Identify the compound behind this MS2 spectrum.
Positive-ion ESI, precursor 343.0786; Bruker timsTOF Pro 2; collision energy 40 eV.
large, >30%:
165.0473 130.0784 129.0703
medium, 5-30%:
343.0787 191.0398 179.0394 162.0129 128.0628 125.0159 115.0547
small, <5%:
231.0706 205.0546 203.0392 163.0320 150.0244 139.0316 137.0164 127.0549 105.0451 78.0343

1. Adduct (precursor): [M+H]+
2. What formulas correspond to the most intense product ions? 165.0473 C10H10Cl+, 130.0784 C10H10+, 129.0703 C10H9+, 128.0628 C10H8+, 125.0159 C7H6Cl+
3. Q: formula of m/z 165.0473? C10H10Cl+
4. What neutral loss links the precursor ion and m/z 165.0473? C7H6N4S
5. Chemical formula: C17H15ClN4S
6. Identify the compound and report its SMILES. Clc1ccc(C2CCCN2c2nnc(-c3ccccn3)s2)cc1
7. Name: 2-{5-[2-(4-chlorophenyl)pyrrolidin-1-yl]-1,3,4-thiadiazol-2-yl}pyridine
